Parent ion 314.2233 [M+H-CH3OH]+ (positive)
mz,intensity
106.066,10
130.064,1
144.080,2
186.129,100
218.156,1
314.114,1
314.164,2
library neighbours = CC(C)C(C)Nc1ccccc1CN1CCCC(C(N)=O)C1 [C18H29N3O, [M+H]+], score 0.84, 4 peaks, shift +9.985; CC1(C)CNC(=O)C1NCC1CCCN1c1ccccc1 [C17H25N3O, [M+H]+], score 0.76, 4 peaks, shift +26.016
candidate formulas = C20H31N3O2 (+1.8 ppm), C18H36NO3P (-3.0 ppm), C15H31F4N3O (+5.5 ppm), C16H27N9 (+9.5 ppm), C25H31N (-9.9 ppm); 15 CHNOPSFCl formulas within 10 ppm
formula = C20H31N3O2
smiles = NC(=O)C1CCCN(Cc2ccccc2NC2CCC(OC)CC2)C1
instrument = Bruker timsTOF Pro 2
collision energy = 20 eV
ccs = 172.4
